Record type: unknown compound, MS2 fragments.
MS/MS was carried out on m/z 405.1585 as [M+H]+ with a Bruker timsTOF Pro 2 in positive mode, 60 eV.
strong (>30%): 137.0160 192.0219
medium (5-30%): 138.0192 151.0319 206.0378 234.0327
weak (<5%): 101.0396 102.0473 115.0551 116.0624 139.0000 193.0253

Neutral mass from [M+H]+: 405.1585 - 1.0073 = 404.1512 Da.
Elemental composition C21H25ClN2O4 (+2.3 ppm, RDBE 10), picked from 147 formulas within 10 ppm.
Assigned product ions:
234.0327 C12H9ClNO2+, loss of C9H17NO2
206.0378 C11H9ClNO+, loss of C10H17NO3
192.0219 C10H7ClNO+, loss of C11H19NO3
102.0473 C8H6+, loss of C13H20ClN2O4
Cleavage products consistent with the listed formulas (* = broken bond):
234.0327 *C(=O)CCc1ncc(-c2ccccc2Cl)o1
206.0378 *CCc1ncc(-c2ccccc2Cl)o1
192.0219 *Cc1ncc(-c2ccccc2Cl)o1
The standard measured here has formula C21H25ClN2O4 and structure CC1CN(C(=O)CCc2ncc(-c3ccccc3Cl)o2)CC2(CCOCC2)O1.
